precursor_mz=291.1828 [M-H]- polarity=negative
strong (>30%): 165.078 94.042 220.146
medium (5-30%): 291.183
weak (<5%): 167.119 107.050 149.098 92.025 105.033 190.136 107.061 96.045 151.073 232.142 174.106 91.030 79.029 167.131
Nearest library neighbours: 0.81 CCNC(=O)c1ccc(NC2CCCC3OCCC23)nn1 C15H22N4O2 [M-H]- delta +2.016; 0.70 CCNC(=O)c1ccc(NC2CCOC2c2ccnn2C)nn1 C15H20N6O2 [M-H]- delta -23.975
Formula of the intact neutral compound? C15H24N4O2
Chemical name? N-ethyl-6-({[(2R,3R)-2-(propan-2-yl)oxolan-3-yl]methyl}amino)pyridazine-3-carboxamide
Annotation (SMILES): C1(CNc2ccc(C(=O)NCC)nn2)CCOC1C(C)C
Instrument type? Bruker timsTOF Pro 2
CE: 40 eV
CCS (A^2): 179.9
